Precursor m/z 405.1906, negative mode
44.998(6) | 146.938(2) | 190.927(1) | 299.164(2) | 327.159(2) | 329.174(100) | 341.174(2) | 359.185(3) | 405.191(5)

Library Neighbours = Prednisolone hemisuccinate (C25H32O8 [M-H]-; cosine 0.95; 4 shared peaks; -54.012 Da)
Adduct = [M+HCOO]-
Neutral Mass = 360.1937
Formula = C21H28O5
Fragments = 329.174 C20H25O4-
Smiles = CC12C=CC(=O)C=C1CCC1C2C(O)CC2(C)C1CCC2(O)C(=O)CO
Name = prednisolone
Instrument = Orbitrap ID-X
Collision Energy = NCE 20%
